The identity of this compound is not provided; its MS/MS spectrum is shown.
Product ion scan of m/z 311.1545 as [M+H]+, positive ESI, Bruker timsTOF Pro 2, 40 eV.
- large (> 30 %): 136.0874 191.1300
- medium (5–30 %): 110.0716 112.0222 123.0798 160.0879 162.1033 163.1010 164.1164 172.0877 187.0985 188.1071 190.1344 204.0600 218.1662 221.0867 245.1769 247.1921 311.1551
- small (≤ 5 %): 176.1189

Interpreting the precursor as [M+H]+ gives M = 311.1545 - 1.0073, i.e. 310.1472 Da.
Q: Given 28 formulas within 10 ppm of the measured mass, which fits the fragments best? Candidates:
C12H16F2N8 +2.0 ppm, 75%
C14H22N4O2S +2.8 ppm, 88%
C9H20F2N8S -8.9 ppm, 78%
C11H18N8O3 -9.6 ppm, 78%
The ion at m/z 221.0867 discriminates the candidates: C14H22N4O2S gives C10H13N4S+, while C11H18N8O3 offers no subformula.
The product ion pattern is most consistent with C14H22N4O2S (mass error +2.8 ppm, RDBE 6).
Peak-by-peak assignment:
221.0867 C10H13N4S+, loss of C4H10O2
191.1300 C10H15N4+, loss of C4H8O2S
162.1033 C9H12N3+, loss of C5H11NO2S
160.0879 C9H10N3+, loss of C5H13NO2S
136.0874 C7H10N3+, loss of C7H13NO2S
112.0222 C5H6NS+, loss of C9H17N3O2
110.0716 C5H8N3+, loss of C9H15NO2S
Candidate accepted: CC1(S(=O)(=O)N2CCCC(c3n[nH]c(C4CC4)n3)C2)CC1, C14H22N4O2S.
